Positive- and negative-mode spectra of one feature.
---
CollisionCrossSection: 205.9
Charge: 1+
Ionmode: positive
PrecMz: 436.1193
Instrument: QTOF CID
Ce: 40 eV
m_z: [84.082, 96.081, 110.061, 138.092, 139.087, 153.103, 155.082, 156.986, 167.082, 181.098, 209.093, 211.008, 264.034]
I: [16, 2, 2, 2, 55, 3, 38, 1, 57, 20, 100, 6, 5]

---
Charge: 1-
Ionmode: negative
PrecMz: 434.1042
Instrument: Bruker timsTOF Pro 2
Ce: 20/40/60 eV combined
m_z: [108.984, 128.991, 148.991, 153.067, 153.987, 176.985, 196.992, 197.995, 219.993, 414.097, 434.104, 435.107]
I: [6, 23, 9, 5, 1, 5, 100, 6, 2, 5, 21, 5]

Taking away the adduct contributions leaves 435.1120 from 436.1193 as [M+H]+; 435.1115 from 434.1042 as [M-H]-.
Question: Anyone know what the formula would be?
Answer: C19H19ClFN5O4
Question: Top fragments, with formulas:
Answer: from the [M+H]+ precursor, 264.034 C12H8ClFN3O+, 211.008 C9H5ClFN2O+, 84.082 C5H10N+
Question: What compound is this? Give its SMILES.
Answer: O=C(CCN1C(=O)NC2(CCCC2)C1=O)NCc1noc(-c2ccc(Cl)cc2F)n1
